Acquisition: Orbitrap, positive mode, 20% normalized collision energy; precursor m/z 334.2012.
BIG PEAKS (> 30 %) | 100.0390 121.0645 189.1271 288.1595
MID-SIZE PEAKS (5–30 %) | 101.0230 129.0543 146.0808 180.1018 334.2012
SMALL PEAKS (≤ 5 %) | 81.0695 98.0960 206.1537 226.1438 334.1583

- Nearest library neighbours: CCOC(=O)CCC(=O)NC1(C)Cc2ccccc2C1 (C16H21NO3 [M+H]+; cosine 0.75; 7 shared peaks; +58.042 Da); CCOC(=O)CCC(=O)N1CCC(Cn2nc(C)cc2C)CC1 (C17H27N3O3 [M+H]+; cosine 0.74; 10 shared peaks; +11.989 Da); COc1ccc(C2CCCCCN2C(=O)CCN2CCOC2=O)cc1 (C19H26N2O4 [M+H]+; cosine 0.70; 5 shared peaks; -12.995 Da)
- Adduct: [M+H]+
- Formulas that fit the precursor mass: C19H27NO4 (-0.3 ppm), C17H29F2NOS (+0.4 ppm), C9H25F2N7O4 (+0.9 ppm), C16H28FNO5 (-3.7 ppm), C20H28FNS (+3.8 ppm); 12 CHNOPSFCl formulas within 5 ppm
- Molecular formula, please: C19H27NO4
- Which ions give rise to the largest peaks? 288.1595 C17H22NO3+; 189.1271 C13H17O+; 100.0390 C4H6NO2+
- Which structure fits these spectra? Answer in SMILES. CCOC(=O)CCC(=O)NCC1(c2ccc(OC)cc2)CCCC1
